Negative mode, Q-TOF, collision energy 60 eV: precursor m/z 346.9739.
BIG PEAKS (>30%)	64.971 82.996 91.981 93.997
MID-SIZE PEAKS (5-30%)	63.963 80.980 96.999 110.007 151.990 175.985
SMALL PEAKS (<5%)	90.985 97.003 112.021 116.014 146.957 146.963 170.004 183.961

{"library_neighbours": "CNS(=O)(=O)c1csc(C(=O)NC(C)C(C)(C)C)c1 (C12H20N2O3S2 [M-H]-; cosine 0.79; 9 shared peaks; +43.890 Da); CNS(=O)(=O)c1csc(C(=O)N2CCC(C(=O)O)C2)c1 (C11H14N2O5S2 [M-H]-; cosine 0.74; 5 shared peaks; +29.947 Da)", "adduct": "[M-H]-", "formula": "C12H10ClFN2O3S2", "smiles": "c1(F)cc(Cl)ccc1NC(=O)c1cc(S(=O)(=O)NC)cs1"}
